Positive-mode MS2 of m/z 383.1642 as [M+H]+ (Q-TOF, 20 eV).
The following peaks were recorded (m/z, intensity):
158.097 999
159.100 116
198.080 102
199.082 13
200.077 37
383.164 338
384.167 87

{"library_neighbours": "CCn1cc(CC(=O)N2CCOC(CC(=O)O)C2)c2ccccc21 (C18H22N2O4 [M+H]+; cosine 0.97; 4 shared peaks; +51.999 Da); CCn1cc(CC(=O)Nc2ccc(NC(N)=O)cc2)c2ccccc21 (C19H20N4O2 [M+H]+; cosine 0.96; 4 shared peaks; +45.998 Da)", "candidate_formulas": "C21H23ClN4O (+2.3 ppm), C20H28Cl2N2O (-2.5 ppm), C19H27O6P (+6.3 ppm), C15H30N2O5S2 (-7.0 ppm), C27H20F2 (+9.5 ppm); 103 CHNOPSFCl formulas within 10 ppm", "formula": "C21H23ClN4O", "fragments": "198.080 C9H13ClN3+, 158.097 C11H12N+", "smiles": "CC(C(=O)N1CCN(c2ccc(Cl)cn2)CC1)c1cn(C)c2ccccc12"}
